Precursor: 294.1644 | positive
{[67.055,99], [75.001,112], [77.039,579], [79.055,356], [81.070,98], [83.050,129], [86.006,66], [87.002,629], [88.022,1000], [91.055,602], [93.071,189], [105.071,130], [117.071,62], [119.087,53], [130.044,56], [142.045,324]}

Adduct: [M+H]+
Formula: C15H23N3OS
Precursor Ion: C15H24N3OS+
Fragments: 142.045 C5H8N3S+; 91.055 C7H7+; 87.002 C2H3N2S+; 79.055 C6H7+; 77.039 C6H5+
Smiles: CCc1nsc(N2CC3(CCC3)C2C2CCOCC2)n1
Instrument: Bruker timsTOF Pro 2
Collision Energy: 60 eV
Ccs: 166.2
